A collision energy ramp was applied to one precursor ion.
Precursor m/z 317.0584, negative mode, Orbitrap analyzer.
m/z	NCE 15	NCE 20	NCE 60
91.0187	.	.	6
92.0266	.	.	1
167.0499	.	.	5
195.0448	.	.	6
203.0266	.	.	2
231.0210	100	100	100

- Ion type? [M-H]-
- Peak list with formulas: 231.0210 C13H8ClO2-
- Suggest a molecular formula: C17H15ClO4
- Which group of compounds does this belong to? Benzene and substituted derivatives / Benzophenones
- Putative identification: Fenofibric acid
- Top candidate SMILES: c1cc(C(=O)c2ccc(OC(C)(C)C(=O)O)cc2)ccc1Cl
